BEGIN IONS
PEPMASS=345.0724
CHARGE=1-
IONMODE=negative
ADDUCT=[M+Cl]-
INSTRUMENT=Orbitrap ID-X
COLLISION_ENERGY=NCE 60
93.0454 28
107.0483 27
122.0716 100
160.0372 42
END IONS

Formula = C14H13F3N4O
Fragments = 160.0372 C7H5F3N-, 122.0716 C6H8N3-, 107.0483 C5H5N3-, 93.0454 C5H5N2-
Smiles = O=C(Nc1ccccc1C(F)(F)F)N1CCc2nc[nH]c2C1
Name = N-[2-(TRIFLUOROMETHYL)PHENYL]-1H,4H,5H,6H,7H-IMIDAZO[4,5-C]PYRIDINE-5-CARBOXAMIDE
